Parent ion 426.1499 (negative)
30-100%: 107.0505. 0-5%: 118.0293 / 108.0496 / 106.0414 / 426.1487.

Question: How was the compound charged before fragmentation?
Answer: [M-H]-
Question: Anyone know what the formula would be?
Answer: C22H25N3O4S
Question: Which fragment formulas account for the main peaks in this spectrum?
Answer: 107.0505 C7H7O-
Question: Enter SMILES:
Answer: Cc1ccc(OCCNC(=O)C2CCN(S(=O)(=O)c3ccc(C#N)cc3)CC2)cc1
Question: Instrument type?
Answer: Bruker timsTOF Pro 2
Question: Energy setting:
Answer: stepped 20/40/60 eV
Question: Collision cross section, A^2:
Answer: 200.1
